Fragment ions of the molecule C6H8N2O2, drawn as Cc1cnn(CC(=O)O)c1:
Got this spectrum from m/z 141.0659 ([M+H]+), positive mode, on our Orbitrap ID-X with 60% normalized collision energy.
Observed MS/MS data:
MZ = { 41.0384, 42.0336, 54.0335, 65.0382, 68.0491, 95.0235, 95.0600 };
relInt = { 73, 21, 17, 21, 61, 3, 100 };
annotation = ["", "", "", "", "", "C4H3N2O+", "C5H7N2+"]
